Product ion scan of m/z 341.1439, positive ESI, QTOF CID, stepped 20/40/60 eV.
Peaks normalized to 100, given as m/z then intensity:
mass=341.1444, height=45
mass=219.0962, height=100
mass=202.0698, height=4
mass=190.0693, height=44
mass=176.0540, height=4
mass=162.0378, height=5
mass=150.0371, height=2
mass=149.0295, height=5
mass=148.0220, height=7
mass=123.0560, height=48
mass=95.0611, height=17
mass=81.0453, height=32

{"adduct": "[M+H]+", "neutral_mass": "340.1358", "formula": "C18H20N4OS", "rdbe": "11", "groups": "amide; benzene ring; piperidine; imidazole; thiazole", "smiles": "O=C(CCc1c[nH]cn1)N1CCCC(c2nc3ccccc3s2)C1"}
